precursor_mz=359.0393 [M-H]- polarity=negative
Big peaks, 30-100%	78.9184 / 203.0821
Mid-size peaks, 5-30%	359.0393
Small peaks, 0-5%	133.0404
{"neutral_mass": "360.0473", "formula": "C17H17BrN2O2", "fragments": "203.0821 C11H11N2O2-; 78.9184 Br-", "smiles": "O=C(Nc1cccc(NC(=O)CCC)c1)c1ccccc1Br", "instrument": "Orbitrap ID-X", "collision_energy": "NCE 30"}
